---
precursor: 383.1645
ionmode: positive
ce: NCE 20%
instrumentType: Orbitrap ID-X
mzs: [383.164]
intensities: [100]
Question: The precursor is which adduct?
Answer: [M+H]+
Question: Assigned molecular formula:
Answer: C19H22N6OS
Question: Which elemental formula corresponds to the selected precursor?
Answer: C19H23N6OS+
